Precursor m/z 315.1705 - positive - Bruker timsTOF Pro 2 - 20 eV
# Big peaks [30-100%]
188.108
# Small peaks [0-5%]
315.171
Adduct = [M+H-NH3]+
Neutral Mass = 331.1896
Formula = C18H25N3O3
Precursor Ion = C18H23N2O3+
Smiles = COC1CC(C(N)=O)N(C(=O)c2ccc(N3CCCCC3)cc2)C1
Name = (2S,4S)-4-methoxy-1-[4-(piperidin-1-yl)benzoyl]pyrrolidine-2-carboxamide
